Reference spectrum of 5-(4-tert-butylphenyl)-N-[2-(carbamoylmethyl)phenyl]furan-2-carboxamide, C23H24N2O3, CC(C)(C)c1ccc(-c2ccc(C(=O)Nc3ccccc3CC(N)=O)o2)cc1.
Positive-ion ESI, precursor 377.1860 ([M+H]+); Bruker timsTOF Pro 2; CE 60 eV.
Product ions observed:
128.0625	4
132.0448	5
133.0768	2
141.0703	15
155.0860	2
156.0937	63
171.1175	100
227.1072	11
Collision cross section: 205.2
